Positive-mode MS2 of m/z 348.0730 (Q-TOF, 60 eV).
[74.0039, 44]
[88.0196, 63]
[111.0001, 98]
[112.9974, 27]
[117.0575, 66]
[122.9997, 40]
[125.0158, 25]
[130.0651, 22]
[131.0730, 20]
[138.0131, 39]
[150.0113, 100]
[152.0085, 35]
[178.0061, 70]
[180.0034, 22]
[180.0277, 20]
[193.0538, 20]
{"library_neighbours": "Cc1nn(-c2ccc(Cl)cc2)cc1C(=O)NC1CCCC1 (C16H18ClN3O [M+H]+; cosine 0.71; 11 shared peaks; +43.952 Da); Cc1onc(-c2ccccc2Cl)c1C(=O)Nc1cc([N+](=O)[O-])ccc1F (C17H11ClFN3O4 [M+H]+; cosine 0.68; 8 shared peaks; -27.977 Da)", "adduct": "[M+H]+", "formula": "C14H13ClF3N3O2", "precursor_ion": "C14H14ClF3N3O2+", "smiles": "Cc1nn(-c2ccc(Cl)cc2)cc1C(=O)NC(CO)C(F)(F)F"}
